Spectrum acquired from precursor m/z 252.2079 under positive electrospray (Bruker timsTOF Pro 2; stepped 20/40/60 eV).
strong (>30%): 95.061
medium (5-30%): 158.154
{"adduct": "[M+H]+", "formula": "C14H25N3O", "fragments": "158.154 C9H20NO+; 95.061 C5H7N2+", "groups": "secondary amine; pyrazole", "smiles": "Cc1n[nH]cc1CNCC1CCOC1C(C)(C)C"}
